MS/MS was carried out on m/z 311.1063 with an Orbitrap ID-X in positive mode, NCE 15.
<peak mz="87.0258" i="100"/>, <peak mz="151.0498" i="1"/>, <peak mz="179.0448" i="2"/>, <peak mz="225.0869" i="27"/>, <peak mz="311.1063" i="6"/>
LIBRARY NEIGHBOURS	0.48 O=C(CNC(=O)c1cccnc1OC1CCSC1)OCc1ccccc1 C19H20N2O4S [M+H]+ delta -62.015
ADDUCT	[M+H]+
CANDIDATE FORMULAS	C14H18N2O4S (+1.0 ppm), C16H20Cl2N2 (-4.3 ppm), C11H16F6O3 (-4.3 ppm); 30 CHNOPSFCl formulas within 5 ppm
FORMULA	C14H18N2O4S
FRAGMENTS	225.0869 C10H13N2O4+, 87.0258 C4H7S+
SMILES	CCOC(=O)CNC(=O)c1ccnc(OC2CCSC2)c1
